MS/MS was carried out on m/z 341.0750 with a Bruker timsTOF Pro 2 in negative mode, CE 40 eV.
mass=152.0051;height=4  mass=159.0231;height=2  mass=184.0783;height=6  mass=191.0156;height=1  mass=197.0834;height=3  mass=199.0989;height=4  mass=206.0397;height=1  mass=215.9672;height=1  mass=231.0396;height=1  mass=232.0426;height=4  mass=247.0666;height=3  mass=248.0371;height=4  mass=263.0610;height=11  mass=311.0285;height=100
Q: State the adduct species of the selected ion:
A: [M-H]-
Q: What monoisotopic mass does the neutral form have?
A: 342.0820
Q: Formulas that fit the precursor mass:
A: C13H18N4O3S2 (+0.7 ppm), C10H14ClF3N6O2 (+1.1 ppm), C9H17F2N6O2PS (-4.9 ppm), C10H19F4O6P (-9.5 ppm), C9H19F4N2O3PS (+9.5 ppm); 105 CHNOPSFCl formulas within 10 ppm
Q: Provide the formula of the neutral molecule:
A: C13H18N4O3S2
Q: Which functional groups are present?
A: aniline nitrogen, sulfonamide, benzene ring, imidazole
Q: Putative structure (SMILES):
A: c1(C)nc(S(=O)(=O)Nc2cccc(N=S(C)(C)=O)c2)cn1C
Q: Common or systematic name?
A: N-(3-{[dimethyl(oxo)-lambda6-sulfanylidene]amino}phenyl)-1,2-dimethyl-1H-imidazole-4-sulfonamide
